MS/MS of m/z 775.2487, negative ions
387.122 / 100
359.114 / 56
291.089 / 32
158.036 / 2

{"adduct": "[2M-H]-", "neutral_mass": "388.1284", "formula": "C20H16N6O3", "smiles": "Cc1ccc(C(=O)Nc2cccc(-n3cnnn3)c2)cc1NC(=O)c1ccco1", "name": "N-(2-methyl-5-{[3-(1H-1,2,3,4-tetrazol-1-yl)phenyl]carbamoyl}phenyl)furan-2-carboxamide", "instrument": "Bruker timsTOF Pro 2", "collision_energy": "40 eV", "ccs": "269.2"}
